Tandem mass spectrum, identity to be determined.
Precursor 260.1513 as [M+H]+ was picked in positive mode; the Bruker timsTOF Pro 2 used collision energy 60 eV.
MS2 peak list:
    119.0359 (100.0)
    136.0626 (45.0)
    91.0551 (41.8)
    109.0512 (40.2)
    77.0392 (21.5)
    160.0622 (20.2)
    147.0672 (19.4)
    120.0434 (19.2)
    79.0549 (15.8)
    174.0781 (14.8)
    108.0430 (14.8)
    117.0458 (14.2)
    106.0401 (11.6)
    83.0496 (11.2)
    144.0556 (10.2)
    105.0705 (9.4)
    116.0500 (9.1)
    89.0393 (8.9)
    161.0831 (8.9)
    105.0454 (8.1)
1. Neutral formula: C13H17N5O
2. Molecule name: N-{7,7-dimethyl-2-oxabicyclo[3.2.0]heptan-6-yl}-1H-pyrazolo[3,4-d]pyrimidin-4-amine
3. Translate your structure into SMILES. CC1(C)C(Nc2ncnc3[nH]ncc23)C2CCOC21
